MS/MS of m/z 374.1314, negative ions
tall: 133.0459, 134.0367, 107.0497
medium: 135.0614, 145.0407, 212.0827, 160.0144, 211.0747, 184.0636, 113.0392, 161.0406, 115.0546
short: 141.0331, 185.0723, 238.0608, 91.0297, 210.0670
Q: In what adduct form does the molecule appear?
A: [M-H]-
Q: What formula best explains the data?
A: C22H18FN3O2
Q: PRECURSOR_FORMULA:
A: C22H17FN3O2-
Q: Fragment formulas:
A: 135.0614 C9H8F-; 133.0459 C9H6F-; 107.0497 C7H7O-
Q: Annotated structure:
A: O=C(Nc1ccc(NC(=O)C2CC2c2ccc(F)cc2)cn1)c1ccccc1
Q: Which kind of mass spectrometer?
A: Bruker timsTOF Pro 2
Q: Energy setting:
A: 60 eV
Q: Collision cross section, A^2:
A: 203.9
